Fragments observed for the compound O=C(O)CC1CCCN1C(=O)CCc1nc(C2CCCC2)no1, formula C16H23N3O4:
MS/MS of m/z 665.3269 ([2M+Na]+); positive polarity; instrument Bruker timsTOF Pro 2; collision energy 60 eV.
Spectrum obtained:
strong (>30%): 344.158 [C16H23N3NaO4+]
medium (5-30%): 134.059 [C6H9NNaO+] 152.069 [C6H11NNaO2+] 233.090 234.077 276.096 [C11H15N3NaO4+]
